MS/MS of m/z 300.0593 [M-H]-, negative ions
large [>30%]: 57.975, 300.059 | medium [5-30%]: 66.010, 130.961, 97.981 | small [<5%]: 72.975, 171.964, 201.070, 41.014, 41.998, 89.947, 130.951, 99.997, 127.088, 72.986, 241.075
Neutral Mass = 301.0667
Candidate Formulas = C7H11ClF3N7O (0.0 ppm), C10H15N5O2S2 (-0.5 ppm), C15H9F2N3O2 (+1.0 ppm), C12H10F3N3O3 (-2.8 ppm), C13H14F2NO3P (-4.5 ppm); 26 CHNOPSFCl formulas within 5 ppm
Formula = C10H15N5O2S2
Fragments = 201.070 C8H13N2O2S-, 171.964 C4H2N3OS2-, 130.961 C2HN3S2-, 97.981 C2N3S-, 72.975 C2HOS-, 57.975 CNS-
Smiles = NC(=O)C1CCN(C(=O)CSc2nnc(N)s2)CC1
Instrument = Orbitrap ID-X, MSn scans merged into one pseudo-MS2
Collision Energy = stepped or merged NCE 20/30/40/60
